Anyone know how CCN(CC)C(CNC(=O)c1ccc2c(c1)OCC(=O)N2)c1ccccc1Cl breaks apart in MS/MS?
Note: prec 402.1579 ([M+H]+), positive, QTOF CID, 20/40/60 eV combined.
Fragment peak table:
strong (>30%): 176.035 [C9H6NO3+]
medium (5-30%): 148.040 [C8H6NO2+] 329.069 [C17H14ClN2O3+] 402.159 [C21H25ClN3O3+]
weak (<5%): 74.097 [C4H12N+] 92.050 [C6H6N+] 106.030 [C6H4NO+]
Ion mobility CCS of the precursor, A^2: 199.2
